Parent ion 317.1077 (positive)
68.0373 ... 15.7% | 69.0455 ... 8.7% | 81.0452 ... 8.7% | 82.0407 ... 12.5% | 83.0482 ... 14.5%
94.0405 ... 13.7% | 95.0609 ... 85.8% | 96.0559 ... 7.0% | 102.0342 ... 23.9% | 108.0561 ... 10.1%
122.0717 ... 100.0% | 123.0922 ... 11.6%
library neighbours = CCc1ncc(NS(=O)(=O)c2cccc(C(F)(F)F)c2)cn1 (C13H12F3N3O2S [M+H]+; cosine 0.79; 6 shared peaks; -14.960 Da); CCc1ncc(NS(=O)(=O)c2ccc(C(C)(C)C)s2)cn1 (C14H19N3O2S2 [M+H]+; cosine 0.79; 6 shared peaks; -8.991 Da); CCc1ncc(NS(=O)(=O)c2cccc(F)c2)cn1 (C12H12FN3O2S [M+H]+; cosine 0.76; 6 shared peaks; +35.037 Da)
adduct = [M+H]+
neutral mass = 316.0994
formula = C15H16N4O2S
fragments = 122.0717 C6H8N3+; 108.0561 C5H6N3+; 102.0342 C7H4N+; 96.0559 C4H6N3+; 94.0405 C4H4N3+; 82.0407 C3H4N3+; 69.0455 C3H5N2+; 68.0373 C3H4N2+
smiles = N#Cc1cccc(S(=O)(=O)N(c2cn[nH]c2)C2CCCC2)c1
instrument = Bruker timsTOF Pro 2
collision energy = 60 eV
ccs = 181.7
